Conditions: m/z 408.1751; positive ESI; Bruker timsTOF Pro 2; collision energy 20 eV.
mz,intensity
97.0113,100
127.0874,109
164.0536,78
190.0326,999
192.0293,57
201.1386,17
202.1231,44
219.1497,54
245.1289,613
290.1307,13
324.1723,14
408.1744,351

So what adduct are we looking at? [M+H]+
Elemental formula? C23H25N3O2S
Structure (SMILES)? O=C(NC1CCCN(C(=O)Cc2ccccc2)C1)c1cccn1Cc1cccs1
